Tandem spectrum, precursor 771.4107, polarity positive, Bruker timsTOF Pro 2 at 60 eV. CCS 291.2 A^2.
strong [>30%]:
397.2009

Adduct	[2M+Na]+
Formula	C23H26N4O
Fragments	397.2009 C23H26N4NaO+
